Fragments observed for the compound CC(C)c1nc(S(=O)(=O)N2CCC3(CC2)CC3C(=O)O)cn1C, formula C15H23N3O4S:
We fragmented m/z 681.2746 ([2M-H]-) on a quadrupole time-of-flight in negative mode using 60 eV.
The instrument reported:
strong (>30%): 340.1330
medium (5-30%): 187.0548 202.0653 296.1435
